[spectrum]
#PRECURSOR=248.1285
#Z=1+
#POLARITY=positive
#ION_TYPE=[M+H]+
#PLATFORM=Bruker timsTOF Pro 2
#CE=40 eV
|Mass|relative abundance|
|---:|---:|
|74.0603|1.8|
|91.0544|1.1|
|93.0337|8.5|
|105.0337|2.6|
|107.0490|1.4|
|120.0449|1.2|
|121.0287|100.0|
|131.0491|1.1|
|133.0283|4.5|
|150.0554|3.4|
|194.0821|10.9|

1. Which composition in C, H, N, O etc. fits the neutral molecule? C14H17NO3
2. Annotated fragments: 194.0821 C10H12NO3+, 150.0554 C8H8NO2+, 133.0283 C8H5O2+, 121.0287 C7H5O2+, 93.0337 C6H5O+
3. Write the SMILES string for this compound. O=C(c1ccccc1OCC1CC1)N1CC(O)C1
4. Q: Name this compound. 1-[2-(cyclopropylmethoxy)benzoyl]azetidin-3-ol
